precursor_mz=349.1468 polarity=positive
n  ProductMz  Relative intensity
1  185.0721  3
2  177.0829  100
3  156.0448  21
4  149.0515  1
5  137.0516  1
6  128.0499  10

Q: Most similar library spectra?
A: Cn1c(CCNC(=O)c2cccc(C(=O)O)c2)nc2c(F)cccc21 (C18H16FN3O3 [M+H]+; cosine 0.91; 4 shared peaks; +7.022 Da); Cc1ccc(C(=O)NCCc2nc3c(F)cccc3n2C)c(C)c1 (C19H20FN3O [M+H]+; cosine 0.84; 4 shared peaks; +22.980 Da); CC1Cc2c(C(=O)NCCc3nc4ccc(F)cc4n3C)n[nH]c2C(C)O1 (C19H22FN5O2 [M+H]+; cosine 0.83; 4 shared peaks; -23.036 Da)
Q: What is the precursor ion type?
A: [M+H]+
Q: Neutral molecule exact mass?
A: 348.1386
Q: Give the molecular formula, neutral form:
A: C20H17FN4O
Q: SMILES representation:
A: c1ccc2c(nc(CCNC(=O)c3ccc4ncccc4c3)n2C)c1F
Q: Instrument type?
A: Bruker timsTOF Pro 2
Q: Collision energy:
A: 40 eV
Q: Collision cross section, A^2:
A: 186.2
